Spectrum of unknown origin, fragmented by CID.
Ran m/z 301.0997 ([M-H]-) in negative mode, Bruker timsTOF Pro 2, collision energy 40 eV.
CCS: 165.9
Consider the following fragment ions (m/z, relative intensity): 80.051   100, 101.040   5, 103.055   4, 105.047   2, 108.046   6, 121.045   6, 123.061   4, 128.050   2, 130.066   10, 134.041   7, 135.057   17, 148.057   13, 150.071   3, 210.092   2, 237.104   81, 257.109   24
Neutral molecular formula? C16H15FN2O3
Give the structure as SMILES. Cc1[nH]ccc1C(=O)N1CCc2cc(F)c(C(=O)O)cc2C1
